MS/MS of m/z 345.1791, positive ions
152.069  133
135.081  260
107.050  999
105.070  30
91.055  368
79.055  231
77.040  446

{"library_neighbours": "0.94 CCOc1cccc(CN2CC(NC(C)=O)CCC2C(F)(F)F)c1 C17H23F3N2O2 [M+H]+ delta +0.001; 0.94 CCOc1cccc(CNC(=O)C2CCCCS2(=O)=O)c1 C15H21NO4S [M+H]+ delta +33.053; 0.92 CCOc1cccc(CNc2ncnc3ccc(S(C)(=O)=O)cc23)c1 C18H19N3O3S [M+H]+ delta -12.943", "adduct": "[M+H]+", "neutral_mass": "344.1712", "formula": "C17H23F3N2O2", "smiles": "CCOc1cccc(CNC2CCC(C(F)(F)F)N(C(C)=O)C2)c1", "name": "1-(5-{[(3-ethoxyphenyl)methyl]amino}-2-(trifluoromethyl)piperidin-1-yl)ethan-1-one", "instrument": "Bruker timsTOF Pro 2", "collision_energy": "60 eV", "ccs": "183.5"}
